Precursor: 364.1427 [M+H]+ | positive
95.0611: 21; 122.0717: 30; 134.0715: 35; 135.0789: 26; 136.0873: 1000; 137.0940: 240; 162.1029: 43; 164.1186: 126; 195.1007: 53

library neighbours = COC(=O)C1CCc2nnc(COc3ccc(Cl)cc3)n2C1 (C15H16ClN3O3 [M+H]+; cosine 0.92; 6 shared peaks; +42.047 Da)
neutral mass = 363.1350
formula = C18H22ClN3O3
fragments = 164.1186 C9H14N3+, 162.1029 C9H12N3+, 136.0873 C7H10N3+, 134.0715 C7H8N3+
smiles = COC(=O)C1CCc2nnc(CCCOc3ccc(Cl)cc3C)n2C1
instrument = Bruker timsTOF Pro 2
collision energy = 60 eV
ccs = 180.9
